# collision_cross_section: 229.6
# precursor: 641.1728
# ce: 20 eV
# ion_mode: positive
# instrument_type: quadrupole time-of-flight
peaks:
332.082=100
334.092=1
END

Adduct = [2M+Na]+
Formula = C17H12FN3O2
Precursor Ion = C34H24F2N6NaO4+
